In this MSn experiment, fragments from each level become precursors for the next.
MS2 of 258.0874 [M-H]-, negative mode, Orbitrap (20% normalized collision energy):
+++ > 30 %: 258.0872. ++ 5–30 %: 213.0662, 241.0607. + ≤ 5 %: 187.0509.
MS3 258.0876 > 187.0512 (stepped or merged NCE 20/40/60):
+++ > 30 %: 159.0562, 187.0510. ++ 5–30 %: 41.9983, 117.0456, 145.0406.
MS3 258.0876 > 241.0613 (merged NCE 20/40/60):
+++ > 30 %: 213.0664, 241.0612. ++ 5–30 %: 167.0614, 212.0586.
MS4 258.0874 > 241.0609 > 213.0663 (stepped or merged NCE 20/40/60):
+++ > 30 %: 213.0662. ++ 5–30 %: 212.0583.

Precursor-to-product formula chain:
C13H12N3O3- -(C3H5NO)-> C10H7N2O2-
C13H12N3O3- -(H3N)-> C13H9N2O3- -(CO)-> C12H9N2O2-
Formula: C13H13N3O3
Class: Isoindolines
Smiles: Nc1cccc2c1CN(C1CCC(=O)NC1=O)C2=O
Name: Lenalidomide
